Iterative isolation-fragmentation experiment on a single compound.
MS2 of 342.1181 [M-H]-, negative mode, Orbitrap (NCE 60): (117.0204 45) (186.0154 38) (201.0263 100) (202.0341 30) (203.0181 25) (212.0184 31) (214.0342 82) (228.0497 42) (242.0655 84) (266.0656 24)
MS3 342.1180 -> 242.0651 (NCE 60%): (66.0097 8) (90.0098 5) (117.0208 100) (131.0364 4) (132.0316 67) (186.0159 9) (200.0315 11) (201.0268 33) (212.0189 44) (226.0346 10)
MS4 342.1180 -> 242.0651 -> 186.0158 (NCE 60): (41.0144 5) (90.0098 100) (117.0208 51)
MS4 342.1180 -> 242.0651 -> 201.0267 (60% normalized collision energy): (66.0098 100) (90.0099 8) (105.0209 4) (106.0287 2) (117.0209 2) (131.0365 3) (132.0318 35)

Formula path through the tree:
C14H15F3N5O2- -(C5H8O2)-> C9H7F3N5- -(C3H6N)-> C6HF3N4-
C14H15F3N5O2- -(C5H8O2)-> C9H7F3N5- -(C3H5)-> C6H2F3N5-
FORMULA	C14H16F3N5O2
SMILES	FC(F)(F)c1nc(N2CCOC3(CCCOC3)C2)c2[nH]cnc2n1
